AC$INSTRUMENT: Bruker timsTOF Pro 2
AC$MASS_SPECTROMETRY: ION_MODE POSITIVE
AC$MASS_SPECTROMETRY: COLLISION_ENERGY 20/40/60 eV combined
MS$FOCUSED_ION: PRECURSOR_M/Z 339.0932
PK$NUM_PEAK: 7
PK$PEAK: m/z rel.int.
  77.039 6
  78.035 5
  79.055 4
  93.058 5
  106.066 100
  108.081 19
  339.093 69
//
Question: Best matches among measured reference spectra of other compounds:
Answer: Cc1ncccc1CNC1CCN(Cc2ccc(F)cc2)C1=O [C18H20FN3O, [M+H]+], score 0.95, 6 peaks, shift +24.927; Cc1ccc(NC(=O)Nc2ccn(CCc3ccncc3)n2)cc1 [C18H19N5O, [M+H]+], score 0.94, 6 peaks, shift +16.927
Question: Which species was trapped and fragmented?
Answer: [M+H]+
Question: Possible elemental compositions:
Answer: C16H19ClN2O2S (+1.0 ppm), C14H21ClFO4P (+2.7 ppm), C9H15F5N4O2S (+6.9 ppm), C13H19FO7S (+7.0 ppm); 101 CHNOPSFCl formulas within 10 ppm
Question: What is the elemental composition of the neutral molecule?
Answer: C16H19ClN2O2S
Question: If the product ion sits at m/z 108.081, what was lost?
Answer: C9H10ClNO2S
Question: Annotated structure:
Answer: CCS(=O)(=O)c1cc(Cl)cc(CNCc2cccnc2C)c1
